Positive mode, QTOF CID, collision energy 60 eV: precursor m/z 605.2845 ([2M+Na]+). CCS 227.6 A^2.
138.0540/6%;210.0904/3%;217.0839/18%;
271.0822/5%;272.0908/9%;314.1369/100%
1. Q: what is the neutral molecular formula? C16H21NO4
2. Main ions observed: 314.1369 C16H21NNaO4+, 138.0540 C7H8NO2+
3. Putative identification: (2R)-1-{2-[2-(propan-2-yloxy)phenyl]acetyl}pyrrolidine-2-carboxylic acid
4. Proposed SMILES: CC(C)Oc1ccccc1CC(=O)N1CCCC1C(=O)O
